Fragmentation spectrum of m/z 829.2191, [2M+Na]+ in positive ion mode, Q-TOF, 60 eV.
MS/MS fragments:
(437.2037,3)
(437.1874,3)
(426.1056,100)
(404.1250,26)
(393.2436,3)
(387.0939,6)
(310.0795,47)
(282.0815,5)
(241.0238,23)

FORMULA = C20H16F3N3O3
GROUPS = amide; phenol; benzene ring; pyrrolidine; trifluoromethyl
SMILES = c1cc(C2CCCN2C(=O)c2cccc(-c3noc(C(F)(F)F)n3)c2)ccc1O
NAME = 4-(1-{3-[5-(trifluoromethyl)-1,2,4-oxadiazol-3-yl]benzoyl}pyrrolidin-2-yl)phenol
